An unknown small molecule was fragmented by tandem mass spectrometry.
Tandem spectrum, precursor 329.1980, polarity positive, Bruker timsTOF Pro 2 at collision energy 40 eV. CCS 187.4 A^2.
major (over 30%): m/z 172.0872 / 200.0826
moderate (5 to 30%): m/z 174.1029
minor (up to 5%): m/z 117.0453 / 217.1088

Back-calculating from [M+H]+, 329.1980 - 1.0073 yields a neutral mass of 328.1907 Da.
Considering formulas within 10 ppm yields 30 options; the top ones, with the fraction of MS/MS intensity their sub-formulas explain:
C11H24N10S +0.3 ppm, 75%
C18H24N4O2 +2.4 ppm, 100%
C16H29N2O3P -2.6 ppm, 99%
C17H29ClN2O2 -3.1 ppm, 99%
C16H23F3N4 +9.9 ppm, 75%
Candidate C18H24N4O2 preferred (+2.4 ppm, RDBE 9); candidates such as C16H29N2O3P achieve the same coverage only with more heteroatom kinds.
The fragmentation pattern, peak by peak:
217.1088 C11H13N4O+, loss of C7H12O
200.0826 C11H10N3O+, loss of C7H15NO
174.1029 C10H12N3+, loss of C8H13NO2
172.0872 C10H10N3+, loss of C8H15NO2
Each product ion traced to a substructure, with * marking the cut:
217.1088 *NC(=O)c1ccc(-c2n[nH]c(CC)n2)cc1
200.0826 *C(=O)c1ccc(-c2n[nH]c(CC)n2)cc1
174.1029 *c1ccc(-c2n[nH]c(CC)n2)cc1
172.0872 *c1ccc(-c2n[nH]c(CC)n2)cc1
Formula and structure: C18H24N4O2; CCc1nc(-c2ccc(C(=O)NCC3(C)CCCCO3)cc2)n[nH]1
